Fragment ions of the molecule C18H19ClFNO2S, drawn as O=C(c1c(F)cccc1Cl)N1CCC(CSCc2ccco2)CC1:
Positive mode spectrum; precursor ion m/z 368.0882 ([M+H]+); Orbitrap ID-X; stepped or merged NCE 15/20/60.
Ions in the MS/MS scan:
**strong (above 30% of base peak)** 81.0330 [C5H5O+]
**medium (5-30%)** 368.0864 [C18H20ClFNO2S+]; 53.0383 [C4H5+]; 156.9847 [C7H3ClFO+]
**weak (below 5%)** 155.0255
